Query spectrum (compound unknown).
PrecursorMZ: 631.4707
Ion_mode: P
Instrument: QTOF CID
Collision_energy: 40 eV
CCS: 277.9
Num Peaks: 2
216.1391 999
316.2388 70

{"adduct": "[2M+H]+", "neutral_mass": "315.2311", "precursor_ion": "C38H59N6O2+", "fragments": "316.2388 C19H30N3O+, 216.1391 C14H18NO+", "formula": "C19H29N3O", "rdbe": "7", "groups": "amide; tertiary amine; aniline nitrogen; benzene ring; piperazine", "name": "N-(4-methylcyclohexyl)-4-(4-methylpiperazine-1-carbonyl)aniline", "smiles": "CC1CCC(Nc2ccc(C(=O)N3CCN(C)CC3)cc2)CC1"}
